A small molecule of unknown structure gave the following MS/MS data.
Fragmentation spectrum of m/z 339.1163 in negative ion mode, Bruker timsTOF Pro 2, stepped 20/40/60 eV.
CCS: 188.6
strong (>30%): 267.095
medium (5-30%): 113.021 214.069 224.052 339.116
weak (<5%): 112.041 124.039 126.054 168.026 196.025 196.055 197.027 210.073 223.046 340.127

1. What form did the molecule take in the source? [M-H]-
2. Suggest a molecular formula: C16H18F2N2O4
3. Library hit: 3-{N-[(3,4-difluorophenyl)methyl]-1-(1-methyl-5-oxopyrrolidin-3-yl)formamido}propanoic acid
4. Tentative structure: CN1CC(C(=O)N(CCC(=O)O)Cc2ccc(F)c(F)c2)CC1=O
